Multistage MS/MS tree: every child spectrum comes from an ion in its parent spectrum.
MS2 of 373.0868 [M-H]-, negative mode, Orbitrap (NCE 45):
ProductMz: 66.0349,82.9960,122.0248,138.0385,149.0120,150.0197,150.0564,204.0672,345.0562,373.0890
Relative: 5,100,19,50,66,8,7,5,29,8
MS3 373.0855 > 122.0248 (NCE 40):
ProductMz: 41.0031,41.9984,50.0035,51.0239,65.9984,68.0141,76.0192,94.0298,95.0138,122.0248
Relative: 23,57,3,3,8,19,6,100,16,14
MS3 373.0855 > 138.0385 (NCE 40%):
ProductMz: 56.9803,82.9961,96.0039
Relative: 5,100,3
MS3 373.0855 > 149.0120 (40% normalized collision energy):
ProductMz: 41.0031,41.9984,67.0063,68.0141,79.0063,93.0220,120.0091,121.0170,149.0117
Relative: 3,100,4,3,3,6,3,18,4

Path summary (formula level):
C18H17N2O5S- -(C12H13NO3S)-> C6H4NO2-
C18H17N2O5S- -(C11H9NO5)-> C7H8NS-
C18H17N2O5S- -(C11H14NO2S)-> C7H3NO3-
formula: C18H18N2O5S
smiles: O=C(Nc1ccc2c(c1)OCCO2)C1COCC(=O)N1Cc1cccs1
